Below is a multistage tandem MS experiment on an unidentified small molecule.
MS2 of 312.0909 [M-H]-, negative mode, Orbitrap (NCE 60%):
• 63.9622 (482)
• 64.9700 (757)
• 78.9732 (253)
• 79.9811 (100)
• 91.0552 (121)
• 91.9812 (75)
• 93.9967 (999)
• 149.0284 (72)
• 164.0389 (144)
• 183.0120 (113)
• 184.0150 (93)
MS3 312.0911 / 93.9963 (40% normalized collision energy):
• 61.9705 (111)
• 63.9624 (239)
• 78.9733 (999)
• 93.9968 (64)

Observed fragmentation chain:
C14H18NO5S-, minus C13H14O3 gives CH4NO2S-
formula: C14H19NO5S
smiles: O=C(O)c1ccc(CCNS(=O)(=O)CC2CCCO2)cc1
